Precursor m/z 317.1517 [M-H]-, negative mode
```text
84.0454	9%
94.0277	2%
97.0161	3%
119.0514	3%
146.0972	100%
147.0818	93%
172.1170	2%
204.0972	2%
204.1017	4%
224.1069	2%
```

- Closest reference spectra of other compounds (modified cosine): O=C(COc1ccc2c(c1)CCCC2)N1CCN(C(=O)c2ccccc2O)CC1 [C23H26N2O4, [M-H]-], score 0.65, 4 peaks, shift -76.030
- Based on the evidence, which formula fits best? C17H22N2O4
- Give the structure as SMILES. NC(=O)C1(NC(=O)COc2ccc3c(c2)CCCC3)CC(O)C1
- Instrument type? Bruker timsTOF Pro 2
- Collision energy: 40 eV
- Collision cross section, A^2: 188.9
